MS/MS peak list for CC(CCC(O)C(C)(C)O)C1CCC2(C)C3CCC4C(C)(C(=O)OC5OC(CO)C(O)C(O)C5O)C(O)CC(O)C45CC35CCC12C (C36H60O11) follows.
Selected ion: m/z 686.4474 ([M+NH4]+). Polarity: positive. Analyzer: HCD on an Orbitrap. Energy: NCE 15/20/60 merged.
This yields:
81.0696 = 270
93.0696 = 216
95.0853 = 297
105.0696 = 343
107.0853 = 313
109.1009 = 212
119.0853 = 239
121.1010 = 213
131.0853 = 264
133.1009 = 222
135.1167 = 199
145.1011 = 289
159.1167 = 283
180.0866 = 368
407.3314 = 333
425.3420 = 355
435.3264 = 225
453.3366 = 999
471.3472 = 1000
686.4472 = 213
